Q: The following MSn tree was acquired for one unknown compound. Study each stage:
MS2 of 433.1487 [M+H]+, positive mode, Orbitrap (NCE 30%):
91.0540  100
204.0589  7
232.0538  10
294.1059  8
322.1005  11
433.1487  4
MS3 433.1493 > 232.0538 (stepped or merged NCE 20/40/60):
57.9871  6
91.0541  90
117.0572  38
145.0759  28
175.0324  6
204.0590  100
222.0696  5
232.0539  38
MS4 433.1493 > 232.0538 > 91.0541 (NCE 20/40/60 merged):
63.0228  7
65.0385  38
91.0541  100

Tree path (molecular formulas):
C24H22FN4OS+ -(C13H12FN)-> C11H10N3OS+ -(C4H3N3OS)-> C7H7+
1. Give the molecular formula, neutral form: C24H21FN4OS
2. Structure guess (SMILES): O=C(CSc1nnc(Cc2ccccc2)n1Cc1ccccc1)Nc1ccc(F)cc1
